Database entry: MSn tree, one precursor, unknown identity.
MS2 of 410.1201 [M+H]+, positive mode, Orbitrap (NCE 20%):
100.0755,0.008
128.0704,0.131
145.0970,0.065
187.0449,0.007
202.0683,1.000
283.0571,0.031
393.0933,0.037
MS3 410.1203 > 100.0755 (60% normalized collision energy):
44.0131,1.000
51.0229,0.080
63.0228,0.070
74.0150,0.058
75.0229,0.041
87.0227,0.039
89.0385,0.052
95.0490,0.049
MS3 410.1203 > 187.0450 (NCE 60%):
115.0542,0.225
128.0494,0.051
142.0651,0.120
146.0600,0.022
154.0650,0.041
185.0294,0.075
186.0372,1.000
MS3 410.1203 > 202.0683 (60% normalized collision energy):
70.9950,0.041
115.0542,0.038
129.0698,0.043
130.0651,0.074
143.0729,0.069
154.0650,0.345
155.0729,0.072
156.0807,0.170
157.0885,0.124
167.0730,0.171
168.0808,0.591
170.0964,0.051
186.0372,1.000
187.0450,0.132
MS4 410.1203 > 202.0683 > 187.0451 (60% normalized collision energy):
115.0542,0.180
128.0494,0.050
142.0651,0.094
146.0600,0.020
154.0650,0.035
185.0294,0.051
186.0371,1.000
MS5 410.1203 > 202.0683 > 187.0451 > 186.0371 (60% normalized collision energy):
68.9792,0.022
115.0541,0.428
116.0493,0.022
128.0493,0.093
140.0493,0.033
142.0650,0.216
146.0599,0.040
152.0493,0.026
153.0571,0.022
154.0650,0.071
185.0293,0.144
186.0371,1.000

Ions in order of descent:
C18H24N3O4S2+ -(C13H14N2O3S2)-> C5H10NO+
formula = C18H23N3O4S2
smiles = CC(NC(=O)CCCCC(N)=O)c1ccccc1NS(=O)(=O)c1cccs1
